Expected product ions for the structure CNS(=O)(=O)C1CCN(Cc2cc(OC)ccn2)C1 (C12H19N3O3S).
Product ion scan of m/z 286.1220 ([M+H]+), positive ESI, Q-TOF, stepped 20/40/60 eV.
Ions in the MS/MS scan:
286.123:100 C12H20N3O3S+
191.119:27 C11H15N2O+
123.069:27 C7H9NO+
122.061:16 C7H8NO+
82.066:8 C5H8N+
110.061:5 C6H8NO+
151.088:5 C8H11N2O+
